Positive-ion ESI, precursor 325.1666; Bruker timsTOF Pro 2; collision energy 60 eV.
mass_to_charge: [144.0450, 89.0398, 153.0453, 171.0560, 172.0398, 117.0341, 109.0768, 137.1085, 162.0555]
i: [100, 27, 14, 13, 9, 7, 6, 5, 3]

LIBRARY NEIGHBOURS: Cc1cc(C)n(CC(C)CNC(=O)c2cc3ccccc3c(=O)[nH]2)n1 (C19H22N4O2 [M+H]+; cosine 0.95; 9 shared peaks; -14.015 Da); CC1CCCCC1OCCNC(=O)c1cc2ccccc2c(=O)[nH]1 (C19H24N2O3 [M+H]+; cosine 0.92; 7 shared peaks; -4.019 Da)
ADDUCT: [M+H]+
FORMULA: C18H20N4O2
PRECURSOR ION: C18H21N4O2+
FRAGMENTS: 172.0398 C10H6NO2+, 171.0560 C10H7N2O+, 153.0453 C10H5N2+, 144.0450 C9H6NO+, 109.0768 C6H9N2+
NAME: N-[3-(3,5-dimethyl-1H-pyrazol-1-yl)propyl]-1-oxo-1,2-dihydroisoquinoline-3-carboxamide
SMILES: c12ccccc1c(=O)[nH]c(C(=O)NCCCn1nc(C)cc1C)c2
